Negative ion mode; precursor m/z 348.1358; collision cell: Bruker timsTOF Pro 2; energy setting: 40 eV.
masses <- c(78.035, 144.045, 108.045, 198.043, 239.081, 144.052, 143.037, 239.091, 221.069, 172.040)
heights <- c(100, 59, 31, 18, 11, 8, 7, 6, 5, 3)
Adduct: [M-H]-
Formula: C20H19N3O3
Smiles: c1(C(=O)N2CCC(OCc3ccncc3)C2)cccc2ccc(O)nc12
